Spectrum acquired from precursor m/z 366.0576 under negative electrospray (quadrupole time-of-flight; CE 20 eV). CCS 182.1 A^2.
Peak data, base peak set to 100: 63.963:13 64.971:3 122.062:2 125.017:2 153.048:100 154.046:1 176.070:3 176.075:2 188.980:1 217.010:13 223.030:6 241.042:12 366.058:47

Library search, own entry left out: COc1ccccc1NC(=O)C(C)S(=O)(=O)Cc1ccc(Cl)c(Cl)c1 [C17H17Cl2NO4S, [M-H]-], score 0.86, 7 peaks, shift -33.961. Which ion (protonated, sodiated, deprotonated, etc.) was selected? [M-H]-. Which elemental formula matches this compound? C17H18ClNO4S. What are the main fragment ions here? 217.010 C9H10ClO2S-; 63.963 O2S-. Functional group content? amide; sulfone; methoxy; benzene ring; aryl chloride. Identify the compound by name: 2-[(3-chlorophenyl)methanesulfonyl]-N-(2-methoxyphenyl)propanamide. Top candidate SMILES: COc1ccccc1NC(=O)C(C)S(=O)(=O)Cc1cccc(Cl)c1.
